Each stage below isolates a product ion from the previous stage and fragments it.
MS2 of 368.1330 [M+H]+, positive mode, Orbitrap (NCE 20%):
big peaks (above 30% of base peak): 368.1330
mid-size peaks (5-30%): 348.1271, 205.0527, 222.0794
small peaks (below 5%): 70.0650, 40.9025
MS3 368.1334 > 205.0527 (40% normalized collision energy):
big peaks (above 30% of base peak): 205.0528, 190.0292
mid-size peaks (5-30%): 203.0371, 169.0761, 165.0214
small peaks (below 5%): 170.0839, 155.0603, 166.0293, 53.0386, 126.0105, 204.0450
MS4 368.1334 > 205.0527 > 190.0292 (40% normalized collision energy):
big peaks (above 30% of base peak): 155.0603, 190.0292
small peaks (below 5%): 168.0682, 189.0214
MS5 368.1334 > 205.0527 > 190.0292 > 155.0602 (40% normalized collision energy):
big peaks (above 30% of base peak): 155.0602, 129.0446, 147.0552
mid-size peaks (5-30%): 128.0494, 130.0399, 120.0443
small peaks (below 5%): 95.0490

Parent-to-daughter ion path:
C18H21ClF2N3O+ -(C7H11F2NO)-> C11H10ClN2+ -(CH3)-> C10H7ClN2+ -(Cl)-> C10H7N2+
Q: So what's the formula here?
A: C18H20ClF2N3O
Q: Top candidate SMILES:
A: O=C(C1CCC(F)(F)CC1)N1CCCC1c1nc2ccc(Cl)cc2[nH]1
